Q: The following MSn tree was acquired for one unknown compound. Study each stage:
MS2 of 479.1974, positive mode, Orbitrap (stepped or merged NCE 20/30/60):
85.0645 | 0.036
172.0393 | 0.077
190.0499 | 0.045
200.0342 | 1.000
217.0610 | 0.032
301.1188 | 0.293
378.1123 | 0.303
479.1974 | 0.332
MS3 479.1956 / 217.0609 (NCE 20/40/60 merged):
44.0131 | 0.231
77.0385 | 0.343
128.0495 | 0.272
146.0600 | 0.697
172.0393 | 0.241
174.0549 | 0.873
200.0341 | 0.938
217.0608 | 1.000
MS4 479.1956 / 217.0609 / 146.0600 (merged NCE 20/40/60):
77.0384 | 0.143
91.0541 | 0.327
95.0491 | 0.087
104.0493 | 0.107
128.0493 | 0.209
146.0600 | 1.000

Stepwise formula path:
C30H27N2O4+, minus C19H18O gives C11H9N2O3+, minus C2HNO2 gives C9H8NO+
Question: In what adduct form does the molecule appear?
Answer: [M+H]+
Question: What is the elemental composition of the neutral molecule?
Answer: C30H26N2O4
Question: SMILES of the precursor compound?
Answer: O=C(NCC1CCCO1)c1cccc(N2C(=O)C3C4c5ccccc5C(c5ccccc54)C3C2=O)c1
